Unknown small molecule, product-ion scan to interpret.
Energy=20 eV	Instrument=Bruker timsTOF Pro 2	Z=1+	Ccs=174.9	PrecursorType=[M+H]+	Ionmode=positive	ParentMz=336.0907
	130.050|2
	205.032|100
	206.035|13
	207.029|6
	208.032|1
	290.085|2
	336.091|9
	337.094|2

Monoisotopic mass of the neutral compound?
335.0827
What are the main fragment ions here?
205.032 C11H9O2S+
Label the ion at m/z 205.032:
C11H9O2S+
Molecular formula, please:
C16H17NO5S
Resolved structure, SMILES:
COc1ccc2sc(C(=O)N3CCOC(C(=O)O)C3)c(C)c2c1
